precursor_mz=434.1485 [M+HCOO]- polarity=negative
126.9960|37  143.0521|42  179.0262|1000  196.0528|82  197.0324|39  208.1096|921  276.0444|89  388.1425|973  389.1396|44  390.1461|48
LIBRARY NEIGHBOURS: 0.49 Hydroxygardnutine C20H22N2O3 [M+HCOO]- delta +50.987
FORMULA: C20H24ClN3O3
FRAGMENTS: 388.1425 C20H23ClN3O3-; 208.1096 C10H14N3O2-; 179.0262 C10H8ClO-
GROUPS: amide, benzene ring, aryl chloride
SMILES: c12cc(Cl)ccc1C(NC(=O)CCc1nc(C3CCCC3)no1)CCCO2
INSTRUMENT: Bruker timsTOF Pro 2
COLLISION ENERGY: 40 eV
CCS: 286.4
